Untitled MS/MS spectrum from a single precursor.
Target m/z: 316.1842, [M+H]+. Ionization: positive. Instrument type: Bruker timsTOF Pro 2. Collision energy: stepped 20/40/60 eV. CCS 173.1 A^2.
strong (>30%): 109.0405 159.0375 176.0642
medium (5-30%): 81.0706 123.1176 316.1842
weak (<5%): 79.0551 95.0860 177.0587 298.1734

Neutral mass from [M+H]+: 316.1842 - 1.0073 = 315.1769 Da.
Mass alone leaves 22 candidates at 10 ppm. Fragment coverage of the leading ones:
C10H21N9O3 +0.6 ppm, 98%
C15H23F2N3O2 +3.5 ppm, 98%
C18H22FN3O +7.1 ppm, 100%
Same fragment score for C15H23F2N3O2 and C18H22FN3O; reported formula C15H23F2N3O2 (error +3.5 ppm, RDBE 5).
Candidate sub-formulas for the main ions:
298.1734 C15H22F2N3O+, loss of water (H2O)
176.0642 C6H8F2N3O+, loss of C9H16O
159.0375 C6H5F2N2O+, loss of C9H19NO
123.1176 C9H15+, loss of C6H9F2N3O2
81.0706 C6H9+, loss of C9H15F2N3O2
Likely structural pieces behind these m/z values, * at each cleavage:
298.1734 *CC1(C(NC(=O)c2cc(C)n(C(F)F)n2)C(C)C)CCC1
176.0642 *NC(=O)c1cc(C)n(C(F)F)n1
159.0375 *C(=O)c1cc(C)n(C(F)F)n1
123.1176 *CC1(C(*)C(C)C)CCC1
Candidate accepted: Cc1cc(C(=O)NC(C(C)C)C2(CO)CCC2)nn1C(F)F, C15H23F2N3O2.
